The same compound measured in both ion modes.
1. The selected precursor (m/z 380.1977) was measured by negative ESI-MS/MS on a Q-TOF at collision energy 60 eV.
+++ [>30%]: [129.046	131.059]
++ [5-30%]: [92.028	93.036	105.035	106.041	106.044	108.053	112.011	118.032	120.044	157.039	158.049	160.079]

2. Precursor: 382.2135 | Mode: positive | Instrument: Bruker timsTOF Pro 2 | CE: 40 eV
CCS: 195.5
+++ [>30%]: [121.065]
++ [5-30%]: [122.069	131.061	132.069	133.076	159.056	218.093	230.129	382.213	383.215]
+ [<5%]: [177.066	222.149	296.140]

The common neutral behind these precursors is 381.2050 from 380.1977 as [M-H]-, 381.2062 from 382.2135 as [M+H]+.
1. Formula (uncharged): C22H27N3O3
2. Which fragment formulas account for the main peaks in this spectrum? from the [M-H]- precursor, 160.079 C10H10NO-; 158.049 C9H6N2O-; 129.046 C8H5N2-; 106.044 C7H6O-; 93.036 C6H5O-
3. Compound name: N-[(2S)-1-hydroxy-3-methylbutan-2-yl]-N-[(4-methoxyphenyl)methyl]-2-{1H-pyrrolo[2,3-b]pyridin-3-yl}acetamide
4. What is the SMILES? COc1ccc(CN(C(=O)Cc2c[nH]c3ncccc23)C(CO)C(C)C)cc1
